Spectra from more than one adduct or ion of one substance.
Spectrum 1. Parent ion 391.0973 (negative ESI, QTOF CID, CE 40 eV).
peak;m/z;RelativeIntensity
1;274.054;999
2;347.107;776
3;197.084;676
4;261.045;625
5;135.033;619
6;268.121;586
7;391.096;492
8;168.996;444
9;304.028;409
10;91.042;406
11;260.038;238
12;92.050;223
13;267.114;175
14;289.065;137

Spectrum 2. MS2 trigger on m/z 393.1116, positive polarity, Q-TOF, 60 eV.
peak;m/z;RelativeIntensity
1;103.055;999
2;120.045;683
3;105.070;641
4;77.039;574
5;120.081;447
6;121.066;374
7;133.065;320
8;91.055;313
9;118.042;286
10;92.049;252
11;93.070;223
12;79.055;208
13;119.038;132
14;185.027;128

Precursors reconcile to 392.1046 from 391.0973 as [M-H]-; 392.1043 from 393.1116 as [M+H]+.
State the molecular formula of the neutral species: C18H20N2O6S. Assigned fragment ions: from the [M-H]- precursor, 347.107 C17H19N2O4S-; 304.028 C14H10NO5S-; 274.054 C14H12NO3S-; 168.996 C7H5O3S-; 135.033 C7H5NO2-. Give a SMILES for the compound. COc1ccc(CCNC(C)=O)cc1S(=O)(=O)Nc1ccc(C(=O)O)cc1. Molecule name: 4-[5-(2-acetamidoethyl)-2-methoxybenzenesulfonamido]benzoic acid.
